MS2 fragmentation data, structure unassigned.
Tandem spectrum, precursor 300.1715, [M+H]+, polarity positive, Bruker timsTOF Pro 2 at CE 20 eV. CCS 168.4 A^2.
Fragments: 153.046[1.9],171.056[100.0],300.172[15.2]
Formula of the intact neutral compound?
C17H21N3O2
Which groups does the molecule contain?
amide; benzene ring; pyrazole
Suggested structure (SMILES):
C(C)C1CN(C(=O)c2ccccc2-c2cn[nH]c2)CCCO1
